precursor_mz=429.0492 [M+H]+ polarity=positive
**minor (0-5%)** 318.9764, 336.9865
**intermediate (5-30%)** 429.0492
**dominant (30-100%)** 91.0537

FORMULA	C21H17ClN2O2S2
FRAGMENTS	91.0537 C7H7+
SMILES	O=C(CSc1nc2c(c(=O)n1Cc1ccccc1)SCC2)c1ccc(Cl)cc1
INSTRUMENT	Orbitrap ID-X
COLLISION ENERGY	NCE 20
